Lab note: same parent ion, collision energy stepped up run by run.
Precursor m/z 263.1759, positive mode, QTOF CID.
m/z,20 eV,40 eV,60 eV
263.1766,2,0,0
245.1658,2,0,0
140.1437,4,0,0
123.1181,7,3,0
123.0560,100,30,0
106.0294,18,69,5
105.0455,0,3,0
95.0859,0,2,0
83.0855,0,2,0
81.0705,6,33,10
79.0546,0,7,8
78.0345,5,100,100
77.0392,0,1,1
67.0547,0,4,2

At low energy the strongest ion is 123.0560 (C6H7N2O+), but at high energy 78.0345 (C5H4N+) outgrows it.
{"adduct": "[M+H]+", "formula": "C15H22N2O2", "smiles": "CC(CO)(NC(=O)c1ccccn1)C1CCCCC1", "name": "N-(2-cyclohexyl-1-hydroxypropan-2-yl)pyridine-2-carboxamide"}
